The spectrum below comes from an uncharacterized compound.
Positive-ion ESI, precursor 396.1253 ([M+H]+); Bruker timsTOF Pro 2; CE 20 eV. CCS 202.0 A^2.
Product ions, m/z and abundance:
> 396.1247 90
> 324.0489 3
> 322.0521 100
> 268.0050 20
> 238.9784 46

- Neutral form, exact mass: 395.1167
- Suggest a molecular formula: C19H23Cl2N3O2
- Total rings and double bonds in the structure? 9
- Proposed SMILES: CC(C)COC1CCN(C(=O)c2ccn(-c3ccc(Cl)c(Cl)c3)n2)CC1
